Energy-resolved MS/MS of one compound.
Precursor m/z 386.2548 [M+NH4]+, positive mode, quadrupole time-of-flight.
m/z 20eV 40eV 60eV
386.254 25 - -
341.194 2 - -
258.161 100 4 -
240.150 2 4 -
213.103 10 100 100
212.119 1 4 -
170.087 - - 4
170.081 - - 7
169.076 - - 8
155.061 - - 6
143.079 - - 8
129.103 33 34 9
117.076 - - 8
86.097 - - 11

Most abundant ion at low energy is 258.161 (C15H20N3O+); at high energy it is 213.103 (C13H13N2O+).
1. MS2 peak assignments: 258.161 C15H20N3O+, 213.103 C13H13N2O+, 129.103 C6H13N2O+, 86.097 C5H12N+
2. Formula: C21H28N4O2
3. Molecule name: N-(1-cyclohexyl-1H-1,3-benzodiazol-2-yl)-3-[(2-methylcyclopropyl)formamido]propanamide
4. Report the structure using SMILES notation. C1CCCC(n2c(NC(=O)CCNC(=O)C3CC3C)nc3ccccc32)C1
